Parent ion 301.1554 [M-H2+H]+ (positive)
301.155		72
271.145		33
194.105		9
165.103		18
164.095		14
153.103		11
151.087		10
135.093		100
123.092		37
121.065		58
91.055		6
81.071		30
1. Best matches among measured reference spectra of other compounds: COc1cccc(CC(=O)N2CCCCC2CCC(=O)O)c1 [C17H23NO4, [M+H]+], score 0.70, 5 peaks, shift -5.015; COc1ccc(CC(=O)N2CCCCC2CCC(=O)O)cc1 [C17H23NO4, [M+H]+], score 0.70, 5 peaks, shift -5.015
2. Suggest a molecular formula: C17H22N2O3
3. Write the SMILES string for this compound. C1CCCC1(COC)c1noc(COc2ccccc2C)n1
4. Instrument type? Bruker timsTOF Pro 2
5. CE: 20 eV
6. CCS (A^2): 169.7
